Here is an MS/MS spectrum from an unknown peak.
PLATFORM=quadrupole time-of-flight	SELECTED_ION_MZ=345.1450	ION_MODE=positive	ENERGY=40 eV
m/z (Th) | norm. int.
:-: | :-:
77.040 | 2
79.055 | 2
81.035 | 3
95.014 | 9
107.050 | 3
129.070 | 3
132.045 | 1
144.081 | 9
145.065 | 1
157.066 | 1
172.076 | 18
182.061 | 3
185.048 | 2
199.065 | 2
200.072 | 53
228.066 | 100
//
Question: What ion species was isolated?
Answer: [M+H]+
Question: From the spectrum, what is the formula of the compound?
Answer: C18H20N2O5
Question: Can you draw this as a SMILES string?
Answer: o1cccc1C(=O)Nc1cc(C(=O)NCC(=O)OC(C)C)ccc1C
Question: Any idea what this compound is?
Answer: propan-2-yl 2-{[3-(furan-2-amido)-4-methylphenyl]formamido}acetate
